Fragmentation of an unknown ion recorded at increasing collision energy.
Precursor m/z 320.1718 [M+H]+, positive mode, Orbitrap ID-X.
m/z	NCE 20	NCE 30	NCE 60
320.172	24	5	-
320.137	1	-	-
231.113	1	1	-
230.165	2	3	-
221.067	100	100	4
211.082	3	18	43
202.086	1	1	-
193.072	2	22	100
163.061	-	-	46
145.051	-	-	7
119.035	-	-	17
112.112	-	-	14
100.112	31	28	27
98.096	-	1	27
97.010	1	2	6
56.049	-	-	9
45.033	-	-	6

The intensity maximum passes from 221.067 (C9H9N4O3+) at low energy to 193.072 (C8H9N4O2+) at high energy.
{"formula": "C15H21N5O3", "smiles": "n1(CC(=O)N2CCC(C)CC2)cnc2c(cnn2CCO)c1=O"}
